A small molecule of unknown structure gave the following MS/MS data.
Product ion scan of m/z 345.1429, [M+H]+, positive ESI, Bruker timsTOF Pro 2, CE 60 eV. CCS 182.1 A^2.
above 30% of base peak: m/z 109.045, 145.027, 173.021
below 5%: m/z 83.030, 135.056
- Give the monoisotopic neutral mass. 344.1348
- Deduce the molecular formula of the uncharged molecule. C16H19F3N2O3
- 2D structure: CN(CC(=O)O)C1CCN(C(=O)c2cccc(C(F)(F)F)c2)CC1
